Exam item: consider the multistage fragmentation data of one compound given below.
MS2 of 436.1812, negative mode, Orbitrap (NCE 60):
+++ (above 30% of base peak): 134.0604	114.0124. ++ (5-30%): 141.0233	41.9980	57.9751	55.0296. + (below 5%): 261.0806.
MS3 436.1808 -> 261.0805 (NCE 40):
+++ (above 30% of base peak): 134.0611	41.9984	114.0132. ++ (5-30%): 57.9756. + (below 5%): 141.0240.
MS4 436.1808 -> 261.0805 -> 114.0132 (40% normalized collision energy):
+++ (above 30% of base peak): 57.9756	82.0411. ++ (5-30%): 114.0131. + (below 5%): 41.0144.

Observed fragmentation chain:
C23H26N5O2S- -(C11H13NO)-> C12H13N4OS- -(C9H9NO)-> C3H4N3S-
{"adduct": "[M-H]-", "formula": "C23H27N5O2S", "smiles": "CCc1cccc(C)c1NC(=O)CSc1nnc(CNC(=O)c2cccc(C)c2)n1C"}
